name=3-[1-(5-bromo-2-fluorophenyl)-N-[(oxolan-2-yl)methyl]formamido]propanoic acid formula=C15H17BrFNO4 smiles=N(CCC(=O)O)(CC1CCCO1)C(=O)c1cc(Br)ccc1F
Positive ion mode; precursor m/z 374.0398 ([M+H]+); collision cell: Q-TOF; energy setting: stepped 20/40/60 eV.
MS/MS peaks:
85.0653 | 2 / 94.0218 | 3 / 96.0807 | 2 / 111.0809 | 3 / 114.0919 | 2 / 172.9403 | 24 / 200.9359 | 100 / 229.9614 | 3 / 271.9721 | 7 / 314.0197 | 30 / 356.0296 | 12 / 374.0398 | 55
